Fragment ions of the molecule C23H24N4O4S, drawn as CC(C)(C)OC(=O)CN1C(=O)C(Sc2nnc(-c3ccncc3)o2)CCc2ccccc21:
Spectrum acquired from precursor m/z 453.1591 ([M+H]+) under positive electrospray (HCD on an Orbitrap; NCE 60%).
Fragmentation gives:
strong (>30%): 121.039 122.047 123.013 144.080 [C10H10N+] 176.052 [C10H10NS+]
medium (5-30%): 92.049 [C6H6N+] 105.044 118.065 [C8H8N+] 130.065 [C9H8N+] 172.075 174.066 176.070 [C10H10NO2+] 180.022 [C7H6N3OS+] 190.086 [C11H12NO2+] 194.026 222.021
